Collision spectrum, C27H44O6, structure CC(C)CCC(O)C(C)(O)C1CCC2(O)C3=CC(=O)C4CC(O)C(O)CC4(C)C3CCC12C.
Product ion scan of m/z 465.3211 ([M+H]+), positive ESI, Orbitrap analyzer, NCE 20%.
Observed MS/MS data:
{81.0694,16 99.0799,14 109.1006,14 173.0957,13 181.1583,28 249.1483,23 265.1583,15 283.1697,21 285.1851,14 295.2056,21 313.2166,19 393.2794,21 411.2901,37 429.2998,67 447.3105,72 465.3211,100}
